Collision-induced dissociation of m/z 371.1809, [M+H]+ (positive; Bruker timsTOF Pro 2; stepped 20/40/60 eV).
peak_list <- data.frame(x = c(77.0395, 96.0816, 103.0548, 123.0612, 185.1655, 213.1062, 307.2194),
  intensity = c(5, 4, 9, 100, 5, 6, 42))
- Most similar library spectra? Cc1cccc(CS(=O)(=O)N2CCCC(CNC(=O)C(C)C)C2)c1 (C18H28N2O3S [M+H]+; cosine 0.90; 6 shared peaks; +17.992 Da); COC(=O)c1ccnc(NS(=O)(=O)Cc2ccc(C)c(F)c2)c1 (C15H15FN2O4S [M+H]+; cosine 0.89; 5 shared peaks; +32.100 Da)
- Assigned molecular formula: C18H27FN2O3S
- Structure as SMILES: Cc1ccc(CS(=O)(=O)N2CCCC(CNC(=O)C(C)C)C2)c(F)c1
- What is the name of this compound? N-({1-[(2-fluoro-4-methylphenyl)methanesulfonyl]piperidin-3-yl}methyl)-2-methylpropanamide
